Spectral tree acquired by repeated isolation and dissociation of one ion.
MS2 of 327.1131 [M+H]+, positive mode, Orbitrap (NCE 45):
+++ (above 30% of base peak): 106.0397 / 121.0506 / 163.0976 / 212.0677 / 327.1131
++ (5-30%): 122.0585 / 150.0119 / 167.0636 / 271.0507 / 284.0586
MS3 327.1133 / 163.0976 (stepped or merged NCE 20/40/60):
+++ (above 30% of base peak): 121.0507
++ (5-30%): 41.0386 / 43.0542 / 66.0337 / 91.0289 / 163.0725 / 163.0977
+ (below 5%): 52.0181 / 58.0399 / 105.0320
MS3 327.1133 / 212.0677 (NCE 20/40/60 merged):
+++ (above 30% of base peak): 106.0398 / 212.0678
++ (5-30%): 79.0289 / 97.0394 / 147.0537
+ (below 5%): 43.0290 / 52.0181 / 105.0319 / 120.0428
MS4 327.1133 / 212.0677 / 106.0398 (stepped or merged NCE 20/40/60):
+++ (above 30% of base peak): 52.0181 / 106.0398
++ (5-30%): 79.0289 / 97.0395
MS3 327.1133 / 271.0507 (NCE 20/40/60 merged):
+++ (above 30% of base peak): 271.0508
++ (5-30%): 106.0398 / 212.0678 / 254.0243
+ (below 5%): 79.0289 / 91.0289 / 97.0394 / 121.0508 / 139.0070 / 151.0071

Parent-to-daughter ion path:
C14H15N8S+, minus C4H8 gives C10H7N8S+
1. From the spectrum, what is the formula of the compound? C14H14N8S
2. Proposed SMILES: CC(C)Cc1cc(-c2nn3c(-c4cnccn4)nnc3s2)n[nH]1
